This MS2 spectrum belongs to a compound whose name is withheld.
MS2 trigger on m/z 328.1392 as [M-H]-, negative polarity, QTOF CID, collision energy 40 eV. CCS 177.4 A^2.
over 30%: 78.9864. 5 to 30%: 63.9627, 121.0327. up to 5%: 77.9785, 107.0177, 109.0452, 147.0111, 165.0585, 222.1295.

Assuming [M-H]-, subtracting the adduct gives 328.1392 + 1.0073 = 329.1465 Da for the neutral.
Mass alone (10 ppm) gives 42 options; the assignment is C16H24FNO3S, error +1.2 ppm, RDBE 5.
Interpretation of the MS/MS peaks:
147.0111 C5H7O3S-, loss of C11H16FN
121.0327 C4H9O2S-, loss of C12H14FNO
78.9864 CH3O2S-, loss of C15H20FNO
63.9627 O2S-, loss of C16H23FNO
Q: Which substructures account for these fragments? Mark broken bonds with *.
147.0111 *C(=O)CS(=O)(=O)C(C)C
121.0327 *CS(=O)(=O)C(C)C
78.9864 *CS(*)(=O)=O
Everything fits CC(C)S(=O)(=O)CC(=O)NC(c1cccc(F)c1)C(C)(C)C, a C16H24FNO3S molecule.
